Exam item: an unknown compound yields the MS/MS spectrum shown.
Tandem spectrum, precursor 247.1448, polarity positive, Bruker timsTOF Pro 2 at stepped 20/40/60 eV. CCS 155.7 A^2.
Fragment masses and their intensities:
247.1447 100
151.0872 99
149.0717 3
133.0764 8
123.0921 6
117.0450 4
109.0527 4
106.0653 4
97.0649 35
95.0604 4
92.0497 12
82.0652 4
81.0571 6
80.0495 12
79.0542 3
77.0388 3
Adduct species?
[M+H]+
Deduce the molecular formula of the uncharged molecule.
C14H18N2O2
SMILES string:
Cc1ccc2c(n1)OCCN2C(=O)C1CC1(C)C
